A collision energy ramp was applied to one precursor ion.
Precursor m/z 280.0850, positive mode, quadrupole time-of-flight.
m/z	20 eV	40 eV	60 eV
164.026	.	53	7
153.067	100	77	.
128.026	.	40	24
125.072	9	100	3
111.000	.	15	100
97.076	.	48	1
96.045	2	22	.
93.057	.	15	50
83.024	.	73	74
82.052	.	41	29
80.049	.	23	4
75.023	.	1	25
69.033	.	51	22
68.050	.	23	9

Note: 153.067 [C7H9N2O2+] is the top peak at low CE, replaced by 111.000 [C6H4Cl+] once the energy is high.
ADDUCT: [M+H]+
FORMULA: C13H14ClN3O2
SMILES: Cc1noc(CCCC(=O)Nc2cccc(Cl)c2)n1
